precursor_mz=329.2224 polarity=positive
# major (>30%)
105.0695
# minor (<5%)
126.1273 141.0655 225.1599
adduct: [M+H]+
neutral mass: 328.2151
candidate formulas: C20H28N2O2 (+0.1 ppm), C10H26F2N8O2 (+1.4 ppm), C15H28F4N2O (+4.1 ppm); 12 CHNOPSFCl formulas within 5 ppm
formula: C20H28N2O2
precursor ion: C20H29N2O2+
fragments: 141.0655 C6H9N2O2+, 105.0695 C8H9+
rdbe: 8
smiles: N(C(=O)C1CC(=O)N(Cc2ccc(C)cc2)C1)C1CCCCCC1
instrument: Orbitrap ID-X
collision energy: NCE 30%
